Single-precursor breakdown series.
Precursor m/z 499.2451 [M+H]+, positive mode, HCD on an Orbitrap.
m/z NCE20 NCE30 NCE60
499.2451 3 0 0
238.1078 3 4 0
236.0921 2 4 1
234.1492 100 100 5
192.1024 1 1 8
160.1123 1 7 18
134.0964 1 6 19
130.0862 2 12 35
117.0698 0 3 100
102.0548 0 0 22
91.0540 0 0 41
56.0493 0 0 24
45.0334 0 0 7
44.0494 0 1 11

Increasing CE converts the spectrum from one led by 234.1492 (C14H20NO2+) to one led by 117.0698 (C9H9+).
FRAGMENTS	234.1492 C14H20NO2+; 160.1123 C11H14N+; 134.0964 C9H12N+; 130.0862 C6H12NO2+; 117.0698 C9H9+; 102.0548 C4H8NO2+; 91.0540 C7H7+; 56.0493 C3H6N+
FORMULA	C27H34N2O7
SMILES	CCOC(=O)C(CCc1ccccc1)NC(C)C(=O)N1Cc2cc(OC)c(OC)cc2CC1C(=O)O
NAME	Moexipril
